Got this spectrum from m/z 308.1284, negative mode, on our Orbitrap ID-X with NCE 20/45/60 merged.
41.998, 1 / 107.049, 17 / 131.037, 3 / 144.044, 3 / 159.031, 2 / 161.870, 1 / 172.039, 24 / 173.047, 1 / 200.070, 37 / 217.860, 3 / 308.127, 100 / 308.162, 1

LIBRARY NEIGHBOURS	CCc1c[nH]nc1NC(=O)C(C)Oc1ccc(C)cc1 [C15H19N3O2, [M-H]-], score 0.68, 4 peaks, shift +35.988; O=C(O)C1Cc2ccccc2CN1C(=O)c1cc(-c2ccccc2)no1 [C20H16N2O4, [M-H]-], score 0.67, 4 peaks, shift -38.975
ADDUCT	[M-H]-
NEUTRAL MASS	309.1365
FORMULA	C19H19NO3
PRECURSOR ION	C19H18NO3-
RDBE	11
GROUPS	benzene ring; pyridine
SMILES	O=c1c(CCCOCc2ccccc2)c(O)[nH]c2ccccc12
